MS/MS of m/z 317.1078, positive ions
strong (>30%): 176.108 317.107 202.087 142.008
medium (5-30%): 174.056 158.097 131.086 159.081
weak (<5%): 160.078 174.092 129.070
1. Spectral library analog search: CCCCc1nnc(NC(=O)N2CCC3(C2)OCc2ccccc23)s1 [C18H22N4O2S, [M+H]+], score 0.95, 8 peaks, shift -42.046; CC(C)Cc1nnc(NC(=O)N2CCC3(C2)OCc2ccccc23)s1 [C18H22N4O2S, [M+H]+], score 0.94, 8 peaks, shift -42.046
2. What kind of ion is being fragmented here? [M+H]+
3. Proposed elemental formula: C15H16N4O2S
4. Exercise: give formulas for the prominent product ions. 202.087 C12H12NO2+; 176.108 C11H14NO+; 174.056 C10H8NO2+; 158.097 C11H12N+; 142.008 C4H4N3OS+
5. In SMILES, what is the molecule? Cc1nnc(NC(=O)N2CCC3(C2)OCc2ccccc23)s1
6. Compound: N-(5-methyl-1,3,4-thiadiazol-2-yl)-3H-spiro[2-benzofuran-1,3'-pyrrolidine]-1'-carboxamide
7. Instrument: Bruker timsTOF Pro 2
8. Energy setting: 20 eV
9. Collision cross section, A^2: 177.3
